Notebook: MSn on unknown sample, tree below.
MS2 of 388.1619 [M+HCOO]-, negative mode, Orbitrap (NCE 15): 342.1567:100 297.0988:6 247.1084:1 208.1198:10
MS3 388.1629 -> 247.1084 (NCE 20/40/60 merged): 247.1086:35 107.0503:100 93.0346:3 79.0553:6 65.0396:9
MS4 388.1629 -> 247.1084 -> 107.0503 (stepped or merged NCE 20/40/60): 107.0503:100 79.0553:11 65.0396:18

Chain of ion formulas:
C18H22N5O5- -(C5H7N3O2)-> C13H15N2O3- -(C6H8N2O2)-> C7H7O-
- Based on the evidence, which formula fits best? C17H21N5O3
- Give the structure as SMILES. Cc1nnc2n1CC(C(=O)N(C)C)N(C(=O)Cc1cccc(O)c1)C2
